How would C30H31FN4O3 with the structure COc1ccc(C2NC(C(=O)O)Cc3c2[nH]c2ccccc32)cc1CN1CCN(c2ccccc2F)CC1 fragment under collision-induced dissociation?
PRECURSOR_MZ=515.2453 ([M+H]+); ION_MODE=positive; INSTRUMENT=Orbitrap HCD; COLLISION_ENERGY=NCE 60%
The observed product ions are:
130.0651 37
144.0808 20
169.0760 100
204.0805 12
217.0888 33
218.0966 15
230.0966 38
231.1044 84
232.0757 20
232.1121 25
233.0834 13
234.1278 25
242.0965 12
243.1041 23
244.1113 15
247.0992 88
248.1066 20
262.1223 26
264.1380 15
274.1225 12
